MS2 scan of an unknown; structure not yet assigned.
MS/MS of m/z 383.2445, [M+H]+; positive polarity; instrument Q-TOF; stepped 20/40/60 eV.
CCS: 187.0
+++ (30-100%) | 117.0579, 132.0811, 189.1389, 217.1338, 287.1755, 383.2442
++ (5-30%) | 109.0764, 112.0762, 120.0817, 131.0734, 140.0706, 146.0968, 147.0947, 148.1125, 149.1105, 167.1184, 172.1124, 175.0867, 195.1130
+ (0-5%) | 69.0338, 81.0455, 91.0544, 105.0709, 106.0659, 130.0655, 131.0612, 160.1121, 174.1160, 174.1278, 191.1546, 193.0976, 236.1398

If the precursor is [M+H]+, then M = 383.2445 - 1.0073 = 382.2372 Da.
A 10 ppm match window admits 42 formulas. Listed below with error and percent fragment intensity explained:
C15H30N10S -0.9 ppm, 96%
C22H30N4O2 +0.9 ppm, 96%
C17H31ClN8 +3.1 ppm, 96%
C15H27FN10O +4.9 ppm, 96%
Fragment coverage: C22H30N4O2 equals C15H30N10S. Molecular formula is C22H30N4O2 (+0.9 ppm, RDBE 10).
Main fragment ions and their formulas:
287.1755 C17H23N2O2+, loss of C5H8N2
217.1338 C13H17N2O+, loss of C9H14N2O
189.1389 C12H17N2+, loss of C10H14N2O2
175.0867 C10H11N2O+, loss of C12H20N2O
148.1125 C10H14N+, loss of C12H17N3O2
146.0968 C10H12N+, loss of C12H19N3O2
132.0811 C9H10N+, loss of C13H21N3O2
117.0579 C8H7N+, loss of C14H24N3O2
112.0762 C6H10NO+, loss of C16H21N3O
Rough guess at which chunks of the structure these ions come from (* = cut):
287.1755 *C1OCCC1C(=O)N1CCN(C(C)C)c2ccccc2C1
217.1338 *C(=O)N1CCN(C(C)C)c2ccccc2C1
189.1389 *N1CCN(C(C)C)c2ccccc2C1
175.0867 *C(=O)N1CCN(*)c2ccccc2C1
ID: CCn1cc(C2OCCC2C(=O)N2CCN(C(C)C)c3ccccc3C2)cn1  FORMULA: C22H30N4O2
